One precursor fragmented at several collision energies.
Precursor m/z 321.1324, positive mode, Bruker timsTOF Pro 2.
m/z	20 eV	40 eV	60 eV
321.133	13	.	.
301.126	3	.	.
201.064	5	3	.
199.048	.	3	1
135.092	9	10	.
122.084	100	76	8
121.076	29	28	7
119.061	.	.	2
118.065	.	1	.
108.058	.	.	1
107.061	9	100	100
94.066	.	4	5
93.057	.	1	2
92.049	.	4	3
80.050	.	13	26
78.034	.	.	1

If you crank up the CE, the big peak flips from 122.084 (C7H10N2+) to 107.061 (C6H7N2+).
ADDUCT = [M+H]+
FORMULA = C16H15F3N4
SMILES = CN(Cc1ccncc1)Cc1nc2cc(C(F)(F)F)ccc2[nH]1
NAME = methyl[(pyridin-4-yl)methyl]{[5-(trifluoromethyl)-1H-1,3-benzodiazol-2-yl]methyl}amine
